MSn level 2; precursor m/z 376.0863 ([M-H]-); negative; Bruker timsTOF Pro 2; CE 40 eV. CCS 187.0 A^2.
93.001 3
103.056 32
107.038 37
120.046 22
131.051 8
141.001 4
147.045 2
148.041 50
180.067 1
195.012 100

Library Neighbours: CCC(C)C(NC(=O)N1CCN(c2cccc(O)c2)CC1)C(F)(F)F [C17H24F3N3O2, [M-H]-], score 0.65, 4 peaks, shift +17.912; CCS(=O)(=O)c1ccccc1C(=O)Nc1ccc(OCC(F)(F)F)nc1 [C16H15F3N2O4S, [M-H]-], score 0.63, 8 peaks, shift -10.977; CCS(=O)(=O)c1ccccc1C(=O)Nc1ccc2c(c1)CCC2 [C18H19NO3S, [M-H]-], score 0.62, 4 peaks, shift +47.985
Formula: C18H19NO6S
Smiles: O(C)C(=O)COc1cccc(NC(=O)c2ccccc2S(=O)(=O)CC)c1
